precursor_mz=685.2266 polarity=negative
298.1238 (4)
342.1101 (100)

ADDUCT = [2M-H]-
FORMULA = C17H17N3O5
RDBE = 11
SMILES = O=C(O)C1CN(C(=O)c2ccc(-c3nc(C4CC4)no3)cc2)CCO1
INSTRUMENT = Bruker timsTOF Pro 2
COLLISION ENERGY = 20/40/60 eV combined
CCS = 252.0
